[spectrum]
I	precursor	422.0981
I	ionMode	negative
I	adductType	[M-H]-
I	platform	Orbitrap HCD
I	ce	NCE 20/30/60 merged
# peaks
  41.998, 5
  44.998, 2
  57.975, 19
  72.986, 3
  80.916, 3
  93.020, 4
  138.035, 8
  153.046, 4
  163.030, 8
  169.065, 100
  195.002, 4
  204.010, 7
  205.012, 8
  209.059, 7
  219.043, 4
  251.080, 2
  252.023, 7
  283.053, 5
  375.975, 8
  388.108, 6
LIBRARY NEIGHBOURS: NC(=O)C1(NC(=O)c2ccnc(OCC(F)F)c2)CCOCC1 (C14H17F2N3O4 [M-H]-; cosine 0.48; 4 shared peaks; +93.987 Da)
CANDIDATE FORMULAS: C22H18FN3O3S (+0.2 ppm), C23H22NO3PS (-1.0 ppm), C15H28Cl2FNO5S (+1.1 ppm), C30H14FNO (-1.3 ppm); 110 CHNOPSFCl formulas within 5 ppm
FORMULA: C22H18FN3O3S
FRAGMENTS: 41.998 CNO-
DIAGNOSTIC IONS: 41.998 = cyanate
SMILES: O=C(COc1ccccc1-c1ccccc1)NNC(=S)NC(=O)c1ccc(F)cc1
NAME: N-({2-[(biphenyl-2-yloxy)acetyl]hydrazinyl}carbonothioyl)-4-fluorobenzamide
